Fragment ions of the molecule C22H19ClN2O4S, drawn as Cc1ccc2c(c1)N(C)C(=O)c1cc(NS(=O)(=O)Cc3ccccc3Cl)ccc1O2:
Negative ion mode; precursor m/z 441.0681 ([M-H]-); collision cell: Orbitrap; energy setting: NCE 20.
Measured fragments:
49.009:3 79.957:5 252.090:15[C15H12N2O2-] 316.052:10 441.068:100[C22H18ClN2O4S-]
